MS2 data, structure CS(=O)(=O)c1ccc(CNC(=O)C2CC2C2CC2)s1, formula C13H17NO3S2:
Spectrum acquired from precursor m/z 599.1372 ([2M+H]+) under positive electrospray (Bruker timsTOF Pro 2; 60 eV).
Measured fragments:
mzs = [113.0063, 174.9890, 81.0705, 109.0654, 112.0207, 79.0547]
intensities = [1000, 572, 144, 132, 42, 32]
